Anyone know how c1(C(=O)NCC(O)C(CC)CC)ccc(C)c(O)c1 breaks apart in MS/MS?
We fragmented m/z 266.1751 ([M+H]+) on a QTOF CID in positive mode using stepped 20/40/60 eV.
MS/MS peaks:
# mass|I
248.1655|0.058
152.0711|0.032
135.0449|1.000
109.0654|0.020
107.0496|0.189
79.0552|0.108
77.0396|0.236
Ion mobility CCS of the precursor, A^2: 167.0
